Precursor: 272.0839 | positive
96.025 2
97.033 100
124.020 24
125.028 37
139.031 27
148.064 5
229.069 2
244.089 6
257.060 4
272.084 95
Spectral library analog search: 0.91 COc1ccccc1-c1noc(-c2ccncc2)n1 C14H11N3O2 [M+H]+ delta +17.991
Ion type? [M+H]+
Composition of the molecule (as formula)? C14H10FN3O2
Assigned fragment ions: 257.060 C13H8FN3O2+, 244.089 C13H11FN3O+, 97.033 C5H4FN+
Candidate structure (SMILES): c1cncc(F)c1-c1nc(-c2ccc(OC)cc2)no1
Which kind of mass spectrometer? Bruker timsTOF Pro 2
Collision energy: 20 eV
Collision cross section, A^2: 168.3
